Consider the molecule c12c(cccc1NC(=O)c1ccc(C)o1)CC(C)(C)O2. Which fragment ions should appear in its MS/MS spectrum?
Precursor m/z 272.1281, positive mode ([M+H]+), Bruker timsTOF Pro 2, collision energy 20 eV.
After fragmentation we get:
{"ms2": {"83.050": [3, "C5H7O+"], "109.029": [100, "C6H5O2+"], "148.040": [6, "C8H6NO2+"], "148.077": [2, "C9H10NO+"], "190.087": [5, "C11H12NO2+"], "212.071": [5, "C13H10NO2+"], "254.118": [18, "C16H16NO2+"], "272.129": [91, "C16H18NO3+"]}}
